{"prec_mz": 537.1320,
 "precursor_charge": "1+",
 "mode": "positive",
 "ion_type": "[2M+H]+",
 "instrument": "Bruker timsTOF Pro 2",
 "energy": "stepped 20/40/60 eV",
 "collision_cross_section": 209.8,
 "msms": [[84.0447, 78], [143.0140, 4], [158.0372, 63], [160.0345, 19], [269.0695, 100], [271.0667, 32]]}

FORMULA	C12H13ClN2O3
SMILES	COc1ccc(Cl)cc1NC(=O)C1CCC(=O)N1
